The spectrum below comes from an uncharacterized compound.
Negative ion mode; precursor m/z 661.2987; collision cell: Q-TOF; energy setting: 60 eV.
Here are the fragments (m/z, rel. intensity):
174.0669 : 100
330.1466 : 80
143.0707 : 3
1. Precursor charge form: [2M-H]-
2. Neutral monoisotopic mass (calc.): 331.1532
3. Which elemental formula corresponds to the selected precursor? C34H41N6O8-
4. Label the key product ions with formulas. 330.1466 C17H20N3O4-, 174.0669 C9H8N3O-, 143.0707 C7H11O3-
5. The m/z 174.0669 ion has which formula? C9H8N3O-
6. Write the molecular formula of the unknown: C17H21N3O4
7. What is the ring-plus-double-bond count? 9
8. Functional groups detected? carboxylic acid; amide; pyridine; imidazole
9. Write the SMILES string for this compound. c1(C(=O)NCC(C(=O)O)C2CCOCC2)cn2ccc(C)cc2n1
